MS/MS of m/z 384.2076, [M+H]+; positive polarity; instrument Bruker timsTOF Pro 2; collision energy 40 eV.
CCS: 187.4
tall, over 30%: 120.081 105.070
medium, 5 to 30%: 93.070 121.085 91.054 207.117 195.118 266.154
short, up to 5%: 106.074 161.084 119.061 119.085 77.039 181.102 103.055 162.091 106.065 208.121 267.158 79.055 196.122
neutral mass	383.1998
candidate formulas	C25H25N3O (+1.5 ppm), C19H27F2N3O3 (-4.5 ppm), C17H26FN5O4 (+9.0 ppm), C14H31Cl2N7O (+9.4 ppm); 52 CHNOPSFCl formulas within 10 ppm
formula	C25H25N3O
smiles	CC(CC(=O)NCc1ccc(Cn2cnc3ccccc32)cc1)c1ccccc1
